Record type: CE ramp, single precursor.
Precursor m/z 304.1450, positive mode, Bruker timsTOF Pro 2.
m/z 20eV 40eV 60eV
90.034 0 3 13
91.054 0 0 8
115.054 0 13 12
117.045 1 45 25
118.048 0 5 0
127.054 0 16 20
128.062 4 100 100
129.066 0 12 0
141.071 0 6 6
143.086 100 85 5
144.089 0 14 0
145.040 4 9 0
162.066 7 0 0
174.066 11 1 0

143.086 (C11H11+) is most intense at low collision energy but is overtaken by 128.062 (C10H8+) at high collision energy.
{"adduct": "[M+H]+", "formula": "C19H17N3O", "smiles": "Cc1nc(C(=O)NC2C3CCc4ccccc4C32)ccc1C#N", "name": "N-{1H,1aH,2H,3H,7bH-cyclopropa[a]naphthalen-1-yl}-5-cyano-6-methylpyridine-2-carboxamide"}
